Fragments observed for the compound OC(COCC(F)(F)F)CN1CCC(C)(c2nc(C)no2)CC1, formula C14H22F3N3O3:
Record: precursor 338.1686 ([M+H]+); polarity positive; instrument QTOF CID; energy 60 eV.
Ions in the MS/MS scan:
large [>30%] at m/z 83.0249; 94.0657; 96.0815; 108.0817; 110.0971; 113.0217; 122.0970; 136.1129; 137.1105.
medium [5-30%] at m/z 69.0458; 77.0392; 79.0552; 80.0501; 81.0709; 82.0663; 91.0550; 106.0653; 112.1125; 120.0815; 139.0369.
CCS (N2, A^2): 174.2
